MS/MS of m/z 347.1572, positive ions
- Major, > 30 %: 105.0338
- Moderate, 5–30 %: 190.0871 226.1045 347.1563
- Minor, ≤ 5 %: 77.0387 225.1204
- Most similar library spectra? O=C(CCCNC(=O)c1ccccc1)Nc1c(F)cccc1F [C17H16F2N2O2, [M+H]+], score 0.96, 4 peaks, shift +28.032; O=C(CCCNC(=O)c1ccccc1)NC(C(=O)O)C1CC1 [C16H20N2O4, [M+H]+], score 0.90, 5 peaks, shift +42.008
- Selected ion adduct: [M+H]+
- Candidate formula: C19H20F2N2O2
- Which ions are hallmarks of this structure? 105.0338 = benzoyl; 77.0387 = phenyl
- Output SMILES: Fc1ccc(N(CC)C(=O)CCCNC(=O)c2ccccc2)cc1F
- Instrument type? Bruker timsTOF Pro 2
- Collision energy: 20 eV
- Collision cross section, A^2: 183.3
